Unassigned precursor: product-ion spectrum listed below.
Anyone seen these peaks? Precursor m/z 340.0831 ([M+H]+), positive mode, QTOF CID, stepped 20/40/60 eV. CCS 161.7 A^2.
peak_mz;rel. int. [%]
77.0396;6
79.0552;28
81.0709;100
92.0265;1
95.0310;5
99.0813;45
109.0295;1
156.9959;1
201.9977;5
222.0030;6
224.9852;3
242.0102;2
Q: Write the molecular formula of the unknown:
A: C13H16F3NO4S
Q: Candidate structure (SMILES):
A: O=S(=O)(NC1CCCOCC1)c1ccccc1OC(F)(F)F
